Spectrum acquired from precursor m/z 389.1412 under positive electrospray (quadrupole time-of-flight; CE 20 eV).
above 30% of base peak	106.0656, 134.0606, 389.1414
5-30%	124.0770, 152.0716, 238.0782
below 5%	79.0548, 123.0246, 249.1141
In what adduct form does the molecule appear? [M+H]+. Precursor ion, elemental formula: C22H18FN4O2+. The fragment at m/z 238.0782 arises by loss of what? C8H9NO2. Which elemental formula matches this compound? C22H17FN4O2. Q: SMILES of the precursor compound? Cc1ccc(-c2nc(-c3cccc(NC(=O)c4ccccc4F)c3)no2)nc1C. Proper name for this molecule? N-{3-[5-(5,6-dimethylpyridin-2-yl)-1,2,4-oxadiazol-3-yl]phenyl}-2-fluorobenzamide.
